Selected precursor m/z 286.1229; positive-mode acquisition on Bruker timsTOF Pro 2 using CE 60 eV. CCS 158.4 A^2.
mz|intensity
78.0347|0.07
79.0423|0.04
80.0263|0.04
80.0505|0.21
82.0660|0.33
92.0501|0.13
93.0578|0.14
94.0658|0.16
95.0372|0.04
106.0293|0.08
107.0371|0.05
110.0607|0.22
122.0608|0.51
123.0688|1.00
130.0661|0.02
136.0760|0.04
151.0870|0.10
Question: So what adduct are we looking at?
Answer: [M+H]+
Question: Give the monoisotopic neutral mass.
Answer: 285.1147
Question: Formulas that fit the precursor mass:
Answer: C12H19N3O3S (+3.2 ppm), C10H21F2N3S2 (+4.0 ppm), C10H21FNO5P (+5.2 ppm); 29 CHNOPSFCl formulas within 10 ppm
Question: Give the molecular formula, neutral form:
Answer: C12H19N3O3S
Question: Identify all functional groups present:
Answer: methoxy; tertiary amine; sulfonamide; pyridine; pyrrolidine
Question: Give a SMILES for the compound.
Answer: CNS(=O)(=O)C1CCN(Cc2cc(OC)ccn2)C1
